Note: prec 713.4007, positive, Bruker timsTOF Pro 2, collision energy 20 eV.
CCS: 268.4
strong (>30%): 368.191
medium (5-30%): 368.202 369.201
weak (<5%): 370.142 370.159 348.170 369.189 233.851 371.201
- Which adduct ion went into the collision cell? [2M+Na]+
- Deduce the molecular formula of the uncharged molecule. C19H27N3O3
- Which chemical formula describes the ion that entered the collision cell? C38H54N6NaO6+
